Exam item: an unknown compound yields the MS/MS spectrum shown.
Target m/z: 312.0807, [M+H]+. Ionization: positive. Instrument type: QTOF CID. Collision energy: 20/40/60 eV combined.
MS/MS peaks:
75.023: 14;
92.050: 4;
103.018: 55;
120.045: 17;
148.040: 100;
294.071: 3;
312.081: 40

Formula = C16H13N3O2S
Smiles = Cc1ccc2nc(NC(=O)c3ccc(C(N)=O)cc3)sc2c1
Name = N1-(6-methyl-1,3-benzothiazol-2-yl)benzene-1,4-dicarboxamide
